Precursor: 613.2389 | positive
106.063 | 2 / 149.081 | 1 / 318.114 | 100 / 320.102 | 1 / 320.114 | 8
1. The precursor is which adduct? [2M+Na]+
2. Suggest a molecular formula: C15H21NO3S
3. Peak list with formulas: 318.114 C15H21NNaO3S+
4. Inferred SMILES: Cc1ccc(S(=O)(=O)CC(=O)N2CCCCC2)cc1C
5. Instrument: Bruker timsTOF Pro 2
6. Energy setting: 60 eV
7. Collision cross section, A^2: 251.4
